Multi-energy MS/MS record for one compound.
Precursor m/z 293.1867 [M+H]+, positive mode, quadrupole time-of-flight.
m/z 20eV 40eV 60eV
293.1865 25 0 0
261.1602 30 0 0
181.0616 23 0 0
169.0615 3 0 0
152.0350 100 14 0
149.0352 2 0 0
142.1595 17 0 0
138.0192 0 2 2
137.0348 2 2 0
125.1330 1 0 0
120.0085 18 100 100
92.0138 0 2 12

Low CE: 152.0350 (C7H6NO3+) most intense. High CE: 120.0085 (C6H2NO2+) most intense.
FRAGMENTS	261.1602 C15H21N2O2+, 181.0616 C8H9N2O3+, 152.0350 C7H6NO3+, 142.1595 C9H20N+, 120.0085 C6H2NO2+, 92.0138 C5H2NO+
FORMULA	C16H24N2O3
NAME	methyl 4-[2,3-bis(propan-2-yl)azetidine-1-carbonyl]-1H-pyrrole-2-carboxylate
SMILES	COC(=O)c1cc(C(=O)N2CC(C(C)C)C2C(C)C)c[nH]1
